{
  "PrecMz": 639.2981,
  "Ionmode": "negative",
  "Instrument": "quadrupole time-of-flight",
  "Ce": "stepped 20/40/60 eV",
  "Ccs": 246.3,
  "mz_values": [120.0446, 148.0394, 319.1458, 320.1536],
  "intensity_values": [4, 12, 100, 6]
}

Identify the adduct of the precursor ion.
[2M-H]-
Molecular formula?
C20H20N2O2
Fragment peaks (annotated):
319.1458 C20H19N2O2-; 148.0394 C8H6NO2-; 120.0446 C7H6NO-
Propose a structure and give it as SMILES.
CN(Cc1ccc2ccccc2c1)C(=O)NCc1cccc(O)c1
